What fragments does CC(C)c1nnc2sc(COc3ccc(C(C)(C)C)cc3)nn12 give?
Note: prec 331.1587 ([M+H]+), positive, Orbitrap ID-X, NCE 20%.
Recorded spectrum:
ProductMz  relative abundance (%)  ion
182.0617  21  C7H10N4S+
275.0964  4  C13H15N4OS+
331.1586  100  C17H23N4OS+
